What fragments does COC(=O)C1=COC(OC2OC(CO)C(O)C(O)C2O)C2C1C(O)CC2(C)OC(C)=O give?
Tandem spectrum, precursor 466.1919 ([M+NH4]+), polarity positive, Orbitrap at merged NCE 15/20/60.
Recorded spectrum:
191.0704 = 1000 <C11H11O3+>
149.0597 = 549 <C9H9O2+>
209.0813 = 451 <C11H13O4+>
121.0647 = 383 <C8H9O+>
181.0862 = 200 <C10H13O3+>
159.0441 = 166 <C10H7O2+>
177.0548 = 109 <C10H9O3+>
93.0698 = 69 <C7H9+>
167.0703 = 61 <C9H11O3+>
81.0698 = 45 <C6H9+>
131.0491 = 39 <C9H7O+>
85.0283 = 30 <C4H5O2+>
91.0542 = 26 <C7H7+>
105.0699 = 23 <C8H9+>
